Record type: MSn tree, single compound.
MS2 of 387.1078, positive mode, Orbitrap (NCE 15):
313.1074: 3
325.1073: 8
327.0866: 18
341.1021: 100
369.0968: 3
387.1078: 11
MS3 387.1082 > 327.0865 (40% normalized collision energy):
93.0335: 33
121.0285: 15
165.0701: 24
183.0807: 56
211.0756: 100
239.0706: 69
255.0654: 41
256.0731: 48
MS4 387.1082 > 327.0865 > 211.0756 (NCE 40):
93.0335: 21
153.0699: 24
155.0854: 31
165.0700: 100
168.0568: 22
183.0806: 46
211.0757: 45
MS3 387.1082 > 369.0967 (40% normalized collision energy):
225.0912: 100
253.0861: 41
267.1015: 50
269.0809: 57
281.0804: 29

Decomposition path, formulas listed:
C20H19O8+ -(C2H4O2)-> C18H15O6+ -(C4H4O4)-> C14H11O2+
C20H19O8+ -(H2O)-> C20H17O7+
Determine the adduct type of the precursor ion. [M+H]+
So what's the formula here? C20H18O8
Inferred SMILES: COc1c(C2=CC(=O)CC(OC)C(=O)O2)cc(O)c(-c2ccc(O)cc2)c1O
